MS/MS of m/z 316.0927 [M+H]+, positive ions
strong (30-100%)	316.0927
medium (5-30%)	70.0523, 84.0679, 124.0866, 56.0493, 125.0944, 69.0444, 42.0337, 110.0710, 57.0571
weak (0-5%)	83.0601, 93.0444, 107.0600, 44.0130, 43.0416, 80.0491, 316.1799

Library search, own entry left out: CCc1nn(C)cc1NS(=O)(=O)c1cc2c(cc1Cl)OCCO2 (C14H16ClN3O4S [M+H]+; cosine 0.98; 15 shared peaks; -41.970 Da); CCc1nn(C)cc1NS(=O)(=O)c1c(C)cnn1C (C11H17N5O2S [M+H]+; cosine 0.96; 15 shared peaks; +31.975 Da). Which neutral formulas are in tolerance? C15H13N3O5 (-0.3 ppm), C13H15F2N3O2S (+0.4 ppm), C12H14FN3O6 (-3.9 ppm), C11H20F2NO3PS (-4.9 ppm); 25 CHNOPSFCl formulas within 5 ppm. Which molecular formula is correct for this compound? C13H15F2N3O2S. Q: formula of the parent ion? C13H16F2N3O2S+. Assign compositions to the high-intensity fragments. 125.0944 C6H11N3+, 124.0866 C6H10N3+, 110.0710 C5H8N3+. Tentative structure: CCc1nn(C)cc1NS(=O)(=O)c1cc(C)c(F)cc1F. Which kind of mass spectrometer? Orbitrap ID-X. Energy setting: merged NCE 15/20/45/60.
